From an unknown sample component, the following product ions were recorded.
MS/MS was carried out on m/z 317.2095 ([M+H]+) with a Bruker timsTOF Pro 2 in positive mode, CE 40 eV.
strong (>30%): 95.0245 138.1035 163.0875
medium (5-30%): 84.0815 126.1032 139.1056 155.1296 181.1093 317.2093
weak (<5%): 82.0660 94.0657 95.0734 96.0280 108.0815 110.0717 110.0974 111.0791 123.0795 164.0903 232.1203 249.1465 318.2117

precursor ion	C16H25N6O+
fragments	181.1093 C8H13N4O+; 163.0875 C9H11N2O+; 138.1035 C7H12N3+; 126.1032 C6H12N3+; 95.0245 C4H3N2O+
formula	C16H24N6O
rdbe	8
smiles	CC(C)c1nnc(CNC(=O)c2ccn(C3CCCC3)n2)n1C
